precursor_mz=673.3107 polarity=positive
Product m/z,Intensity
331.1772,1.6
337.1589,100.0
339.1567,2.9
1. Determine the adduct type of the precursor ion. [2M+H]+
2. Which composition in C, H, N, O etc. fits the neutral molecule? C17H24N2O3S
3. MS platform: Bruker timsTOF Pro 2
4. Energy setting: 20 eV
5. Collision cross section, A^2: 245.8
